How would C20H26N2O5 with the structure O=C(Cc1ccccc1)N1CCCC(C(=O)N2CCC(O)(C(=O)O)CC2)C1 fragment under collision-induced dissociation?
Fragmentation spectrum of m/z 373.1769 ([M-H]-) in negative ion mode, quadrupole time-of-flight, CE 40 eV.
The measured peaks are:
moz 98.062 ab 86 | moz 117.034 ab 631 | moz 127.088 ab 999 | moz 144.067 ab 163 | moz 153.067 ab 48 | moz 245.130 ab 492 | moz 255.136 ab 76 | moz 373.178 ab 492
CCS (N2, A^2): 188.1
